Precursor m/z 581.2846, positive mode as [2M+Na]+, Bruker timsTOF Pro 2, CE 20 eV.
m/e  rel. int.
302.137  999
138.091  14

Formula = C15H21NO4
Fragments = 302.137 C15H21NNaO4+
Smiles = N(CCC)(CC(=O)O)C(=O)c1cc(C)c(OC)c(C)c1
Name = 2-[1-(4-methoxy-3,5-dimethylphenyl)-N-propylformamido]acetic acid
